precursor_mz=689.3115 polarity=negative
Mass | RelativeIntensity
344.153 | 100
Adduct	[2M-H]-
Formula	C17H20FN5O2
Rdbe	10
Instrument	Bruker timsTOF Pro 2
Collision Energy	20 eV
Ccs	253.2
